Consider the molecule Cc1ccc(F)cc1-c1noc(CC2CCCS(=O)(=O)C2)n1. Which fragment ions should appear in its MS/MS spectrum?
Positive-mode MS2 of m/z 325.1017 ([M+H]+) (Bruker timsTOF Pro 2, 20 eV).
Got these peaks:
strong (>30%): 175.0429 147.0478
medium (5-30%): 325.1023 151.0671
CCS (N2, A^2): 169.8
